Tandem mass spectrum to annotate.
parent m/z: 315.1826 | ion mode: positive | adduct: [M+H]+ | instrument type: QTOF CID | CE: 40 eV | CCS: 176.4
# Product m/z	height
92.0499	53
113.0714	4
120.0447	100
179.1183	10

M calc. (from [M+H]+): 315.1826 - 1.0073 = 314.1753 Da
Of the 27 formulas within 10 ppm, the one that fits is C17H22N4O2 (+3.3 ppm, RDBE 9).
The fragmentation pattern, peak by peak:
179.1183 C10H15N2O+, loss of C7H8N2O
120.0447 C7H6NO+, loss of C10H17N3O
113.0714 C5H9N2O+, loss of C12H14N2O
92.0499 C6H6N+, loss of C11H17N3O2
Annotated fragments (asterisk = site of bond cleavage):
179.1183 *C1CCC(Cc2nnc(CC)o2)C1
120.0447 *C(=O)c1cnccc1C
113.0714 *Cc1nnc(CC)o1
92.0499 *c1cnccc1C
Conclusion: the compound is CCc1nnc(CC2CCC(NC(=O)c3cnccc3C)C2)o1, formula C17H22N4O2.
